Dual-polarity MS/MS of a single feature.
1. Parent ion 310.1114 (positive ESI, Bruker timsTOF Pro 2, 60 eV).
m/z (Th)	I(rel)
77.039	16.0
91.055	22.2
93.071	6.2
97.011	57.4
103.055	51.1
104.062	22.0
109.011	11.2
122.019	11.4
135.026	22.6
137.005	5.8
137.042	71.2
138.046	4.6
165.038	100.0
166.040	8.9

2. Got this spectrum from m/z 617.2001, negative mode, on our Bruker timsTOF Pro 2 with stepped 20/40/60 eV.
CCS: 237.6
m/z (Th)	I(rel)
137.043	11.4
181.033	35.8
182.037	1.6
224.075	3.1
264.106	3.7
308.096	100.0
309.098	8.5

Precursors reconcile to 309.1041 from 310.1114 as [M+H]+, 309.1037 from 617.2001 as [2M-H]-.
formula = C15H19NO4S
fragments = from the [2M-H]- precursor, 308.096 C15H18NO4S-; 264.106 C14H18NO2S-; 224.075 C11H14NO2S-; 181.033 C9H9O2S-; 137.043 C8H9S-
name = 2-[4-(4,5,6,7-tetrahydro-1-benzothiophene-3-carbonyl)morpholin-2-yl]acetic acid
smiles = O=C(O)CC1CN(C(=O)c2csc3c2CCCC3)CCO1
